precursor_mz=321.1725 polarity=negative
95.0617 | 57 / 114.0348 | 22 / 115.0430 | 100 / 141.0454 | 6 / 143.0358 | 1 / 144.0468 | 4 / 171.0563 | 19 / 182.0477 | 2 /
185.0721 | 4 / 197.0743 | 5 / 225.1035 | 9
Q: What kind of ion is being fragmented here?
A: [M-H]-
Q: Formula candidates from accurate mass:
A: C16H31FOS2 (-0.8 ppm), C19H22N4O (+1.3 ppm), C13H24F2N4O3 (-5.8 ppm), C16H32ClO2P (-9.5 ppm); 25 CHNOPSFCl formulas within 10 ppm
Q: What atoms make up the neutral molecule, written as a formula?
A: C19H22N4O
Q: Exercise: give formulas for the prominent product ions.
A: 115.0430 C8H5N-; 114.0348 C8H4N-; 95.0617 C5H7N2-
Q: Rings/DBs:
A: 11
Q: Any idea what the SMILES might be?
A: c1c(C(=O)N2CCCC(n3nc(C)cc3C)C2)ccc2cc[nH]c12
Q: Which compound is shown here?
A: 6-[3-(3,5-dimethyl-1H-pyrazol-1-yl)piperidine-1-carbonyl]-1H-indole
Q: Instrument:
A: Bruker timsTOF Pro 2
Q: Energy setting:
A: 60 eV
Q: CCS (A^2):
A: 182.0
